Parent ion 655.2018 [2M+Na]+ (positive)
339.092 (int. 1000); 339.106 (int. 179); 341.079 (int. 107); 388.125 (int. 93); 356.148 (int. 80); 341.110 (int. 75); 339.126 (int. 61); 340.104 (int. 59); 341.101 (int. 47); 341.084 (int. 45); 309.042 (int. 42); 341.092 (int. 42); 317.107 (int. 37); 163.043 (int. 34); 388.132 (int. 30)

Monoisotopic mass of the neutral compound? 316.1059
What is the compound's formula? C16H16N2O5
MS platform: Bruker timsTOF Pro 2
Which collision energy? 20 eV
Collision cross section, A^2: 242.6
